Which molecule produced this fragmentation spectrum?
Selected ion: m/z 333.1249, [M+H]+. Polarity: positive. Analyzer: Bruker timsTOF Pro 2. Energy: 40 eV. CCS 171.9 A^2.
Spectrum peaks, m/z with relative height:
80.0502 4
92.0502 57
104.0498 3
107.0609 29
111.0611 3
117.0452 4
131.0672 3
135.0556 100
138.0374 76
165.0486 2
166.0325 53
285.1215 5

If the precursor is [M+H]+, then M = 333.1249 - 1.0073 = 332.1176 Da.
Tolerance 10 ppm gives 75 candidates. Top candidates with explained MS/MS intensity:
C10H17FN8O2S -0.9 ppm, 100%
C15H19F3N2OS +1.8 ppm, 100%
C14H18F2N2O5 -2.3 ppm, 100%
C13H16N8OS +2.5 ppm, 99%
Fragments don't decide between C15H19F3N2OS and C14H18F2N2O5 here. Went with C15H19F3N2OS (+1.8 ppm, RDBE 6).
With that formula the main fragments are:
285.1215 C14H16F3N2O+, loss of methanethiol (CH4S)
166.0325 C8H8NOS+, loss of C7H12F3N
138.0374 C7H8NS+, loss of C8H12F3NO
135.0556 C7H7N2O+, loss of C8H13F3S
107.0609 C6H7N2+, loss of C9H13F3OS
Explained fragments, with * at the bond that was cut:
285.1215 *Cc1cccnc1C(=O)NC1CCC(C(F)(F)F)CC1
166.0325 *C(=O)c1ncccc1CSC
138.0374 *c1ncccc1CSC
135.0556 *Cc1cccnc1C(=O)N*
Identity: 3-[(methylsulfanyl)methyl]-N-[4-(trifluoromethyl)cyclohexyl]pyridine-2-carboxamide, C15H19F3N2OS, structure CSCc1cccnc1C(=O)NC1CCC(C(F)(F)F)CC1.
